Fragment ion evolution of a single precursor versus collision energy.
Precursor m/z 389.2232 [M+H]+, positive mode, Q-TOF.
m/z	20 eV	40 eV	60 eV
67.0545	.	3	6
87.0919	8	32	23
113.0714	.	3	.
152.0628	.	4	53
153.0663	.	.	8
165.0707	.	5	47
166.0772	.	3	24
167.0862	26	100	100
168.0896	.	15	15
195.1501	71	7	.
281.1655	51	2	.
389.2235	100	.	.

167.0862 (C13H11+) becomes the base peak at high energy, while 389.2235 (C25H29N2O2+) holds that role at low energy.
fragments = 281.1655 C18H21N2O+, 195.1501 C11H19N2O+, 167.0862 C13H11+, 166.0772 C13H10+, 165.0707 C13H9+, 87.0919 C4H11N2+
formula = C25H28N2O2
name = 1-{4-[2-(cyclopent-2-en-1-yl)acetyl]piperazin-1-yl}-2,2-diphenylethan-1-one
smiles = O=C(CC1C=CCC1)N1CCN(C(=O)C(c2ccccc2)c2ccccc2)CC1
